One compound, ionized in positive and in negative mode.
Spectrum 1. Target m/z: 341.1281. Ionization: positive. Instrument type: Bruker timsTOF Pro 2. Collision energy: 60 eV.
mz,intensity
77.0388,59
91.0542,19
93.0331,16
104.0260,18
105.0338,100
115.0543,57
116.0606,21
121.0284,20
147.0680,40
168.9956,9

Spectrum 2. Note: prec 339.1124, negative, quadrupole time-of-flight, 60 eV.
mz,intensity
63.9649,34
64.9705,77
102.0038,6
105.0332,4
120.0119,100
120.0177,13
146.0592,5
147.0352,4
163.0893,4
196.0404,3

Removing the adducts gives 340.1208 from 341.1281 as [M+H]+, 340.1197 from 339.1124 as [M-H]-.
Formula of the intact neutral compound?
C14H20N4O4S
Peak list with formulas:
from the [M-H]- precursor, 146.0592 C9H8NO-; 120.0119 C3H6NO2S-; 105.0332 C7H5O-; 102.0038 C3H4NOS-; 64.9705 HO2S-
Candidate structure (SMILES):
c1(S(=O)(=O)NCC=C)cccc(C(=O)NCCNC(=O)NC)c1
